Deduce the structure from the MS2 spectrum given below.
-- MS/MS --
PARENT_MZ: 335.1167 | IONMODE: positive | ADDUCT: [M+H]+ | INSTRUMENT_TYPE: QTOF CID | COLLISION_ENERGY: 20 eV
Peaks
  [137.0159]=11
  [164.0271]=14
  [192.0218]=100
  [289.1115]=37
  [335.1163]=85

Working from [M+H]+: M = 335.1167 - 1.0073 = 334.1094 Da.
Accurate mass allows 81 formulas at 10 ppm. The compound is C17H19ClN2O3 (+3.0 ppm, 9 rings plus double bonds).
Product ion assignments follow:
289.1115 C16H18ClN2O+, loss of formic acid (or H2O + CO) (CH2O2)
192.0218 C10H7ClNO+, loss of C7H13NO2
164.0271 C9H7ClN+, loss of C8H13NO3
Product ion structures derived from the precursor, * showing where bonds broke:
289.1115 *C1CCCC(C)N1Cc1coc(-c2cccc(Cl)c2)n1
192.0218 *Cc1coc(-c2cccc(Cl)c2)n1
Final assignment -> rac-(2R,6R)-1-{[2-(3-chlorophenyl)-1,3-oxazol-4-yl]methyl}-6-methylpiperidine-2-carboxylic acid, C17H19ClN2O3, c1cc(Cl)cc(-c2nc(CN3C(C)CCCC3C(=O)O)co2)c1
